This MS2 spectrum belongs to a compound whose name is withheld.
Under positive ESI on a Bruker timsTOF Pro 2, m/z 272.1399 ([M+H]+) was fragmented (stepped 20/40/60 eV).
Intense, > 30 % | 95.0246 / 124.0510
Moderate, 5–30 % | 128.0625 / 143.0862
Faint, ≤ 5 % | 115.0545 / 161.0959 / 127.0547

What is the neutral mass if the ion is [M+H]+? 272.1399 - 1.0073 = 271.1326 Da.
Candidate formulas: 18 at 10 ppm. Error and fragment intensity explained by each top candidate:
C15H17N3O2 +2.0 ppm, 100%
C12H18FN3O3 -2.2 ppm, 93%
C8H14FN9O +7.7 ppm, 100%
Tied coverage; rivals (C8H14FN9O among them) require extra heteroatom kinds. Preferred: C15H17N3O2, +2.0 ppm, RDBE 9.
With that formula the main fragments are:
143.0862 C11H11+, loss of C4H7N3O2
128.0625 C10H8+, loss of C5H10N3O2
124.0510 C5H6N3O+, loss of C10H12O
95.0246 C4H3N2O+, loss of C11H15NO
Product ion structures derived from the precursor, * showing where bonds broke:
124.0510 *CNC(=O)c1cc[nH]n1
95.0246 *C(=O)c1cc[nH]n1
The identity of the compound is O=C(NCC1CCOC1c1ccccc1)c1cc[nH]n1, formula C15H17N3O2.
